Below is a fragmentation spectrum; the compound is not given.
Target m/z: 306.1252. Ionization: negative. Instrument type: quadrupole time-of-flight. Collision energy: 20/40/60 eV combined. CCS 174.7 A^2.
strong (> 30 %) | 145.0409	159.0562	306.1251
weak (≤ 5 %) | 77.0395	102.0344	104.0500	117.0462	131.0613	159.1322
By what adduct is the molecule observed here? [M-H]-
Elemental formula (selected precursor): C18H16N3O2-
Assigned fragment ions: 159.0562 C9H7N2O-; 145.0409 C8H5N2O-; 131.0613 C8H7N2-; 102.0344 C7H4N-
Candidate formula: C18H17N3O2
Double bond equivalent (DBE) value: 12
Annotation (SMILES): Cc1cccc(C)c1NC(=O)Cn1cnc2ccccc2c1=O
